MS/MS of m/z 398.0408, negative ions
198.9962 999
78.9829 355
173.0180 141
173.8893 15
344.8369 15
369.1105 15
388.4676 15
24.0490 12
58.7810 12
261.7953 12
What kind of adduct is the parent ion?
[M-H]-
Formulas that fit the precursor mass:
C16H18ClN3O3S2 (+0.7 ppm), C11H13ClF3N7O2S (-2.8 ppm), C11H18N3O9PS (-5.2 ppm), C19H12Cl2FN5 (+6.8 ppm); 217 CHNOPSFCl formulas within 10 ppm
Composition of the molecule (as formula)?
C16H18ClN3O3S2
Major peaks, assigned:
173.0180 C9H5N2S-
Can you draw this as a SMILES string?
c1(NC(=O)N2CCC(CS(C)(=O)=O)C2)ccc(-c2ccc(Cl)s2)nc1
Instrument:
Bruker timsTOF Pro 2
Which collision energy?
60 eV
Collision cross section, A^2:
206.3
